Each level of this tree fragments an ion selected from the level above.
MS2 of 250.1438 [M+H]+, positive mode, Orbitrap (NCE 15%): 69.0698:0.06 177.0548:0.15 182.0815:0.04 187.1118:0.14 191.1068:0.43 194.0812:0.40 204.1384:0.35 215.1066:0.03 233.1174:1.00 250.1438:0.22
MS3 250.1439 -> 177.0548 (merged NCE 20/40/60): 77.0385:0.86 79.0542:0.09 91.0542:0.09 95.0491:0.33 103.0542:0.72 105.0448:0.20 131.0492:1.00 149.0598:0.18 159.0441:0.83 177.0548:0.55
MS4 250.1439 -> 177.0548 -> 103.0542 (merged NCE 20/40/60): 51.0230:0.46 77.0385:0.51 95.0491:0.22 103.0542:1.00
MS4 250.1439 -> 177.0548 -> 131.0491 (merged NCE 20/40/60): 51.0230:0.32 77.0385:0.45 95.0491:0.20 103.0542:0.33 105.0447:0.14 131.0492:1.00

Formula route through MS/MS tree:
C14H20NO3+ -(C4H11N)-> C10H9O3+ -(C2H2O3)-> C8H7+
C14H20NO3+ -(C4H11N)-> C10H9O3+ -(CH2O2)-> C9H7O+
Q: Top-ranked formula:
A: C14H19NO3
Q: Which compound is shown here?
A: 3-dimethylallyl-l-tyrosine
Q: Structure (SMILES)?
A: Oc1ccc(CC(N)C(=O)O)cc1CC=C(C)C
